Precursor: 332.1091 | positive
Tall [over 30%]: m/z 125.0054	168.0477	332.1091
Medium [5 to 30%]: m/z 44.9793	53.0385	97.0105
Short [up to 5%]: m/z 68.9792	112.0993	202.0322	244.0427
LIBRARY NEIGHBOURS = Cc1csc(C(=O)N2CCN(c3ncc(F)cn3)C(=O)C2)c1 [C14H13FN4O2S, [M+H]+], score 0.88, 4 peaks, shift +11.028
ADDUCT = [M+H]+
FORMULA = C13H21N3O3S2
GROUPS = amide, tertiary amine, sulfonamide, piperazine, thiophene
SMILES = Cc1csc(C(=O)NCCN2CCN(S(C)(=O)=O)CC2)c1
INSTRUMENT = Orbitrap ID-X, MSn scans merged into one pseudo-MS2
COLLISION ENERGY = merged NCE 15/20/30/40/60
